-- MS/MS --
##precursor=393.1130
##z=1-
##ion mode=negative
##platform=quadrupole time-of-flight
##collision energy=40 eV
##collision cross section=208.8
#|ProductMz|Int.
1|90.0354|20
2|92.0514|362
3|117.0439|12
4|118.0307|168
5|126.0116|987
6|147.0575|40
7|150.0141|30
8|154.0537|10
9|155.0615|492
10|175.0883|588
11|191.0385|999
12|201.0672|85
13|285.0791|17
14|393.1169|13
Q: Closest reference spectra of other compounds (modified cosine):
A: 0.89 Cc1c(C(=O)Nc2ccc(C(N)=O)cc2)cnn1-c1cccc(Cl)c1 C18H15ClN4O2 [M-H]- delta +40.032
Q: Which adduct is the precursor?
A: [M-H]-
Q: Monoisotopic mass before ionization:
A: 394.1197
Q: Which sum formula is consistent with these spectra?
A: C21H19ClN4O2
Q: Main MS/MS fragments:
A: 191.0385 C10H8ClN2-; 175.0883 C10H11N2O-; 155.0615 C10H7N2-
Q: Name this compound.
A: 1-(2-chlorophenyl)-N-[4-(cyclopropylcarbamoyl)phenyl]-5-methyl-1H-pyrazole-4-carboxamide
Q: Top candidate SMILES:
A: Cc1c(C(=O)Nc2ccc(C(=O)NC3CC3)cc2)cnn1-c1ccccc1Cl
